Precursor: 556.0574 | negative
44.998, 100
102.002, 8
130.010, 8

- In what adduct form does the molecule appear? [M+HCOO]-
- Which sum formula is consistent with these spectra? C19H18ClF4N3O5S
- Which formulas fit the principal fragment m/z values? 102.002 C3H4NOS-, 44.998 CHO2-
- Rings/DBs: 10
- SMILES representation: COC(=O)CCNC(=O)C(C)Sc1cc(-n2c(=O)cc(C(F)(F)F)n(C)c2=O)c(F)cc1Cl
- What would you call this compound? Tiafenacil
- MS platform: Orbitrap ID-X
- CE: NCE 60%
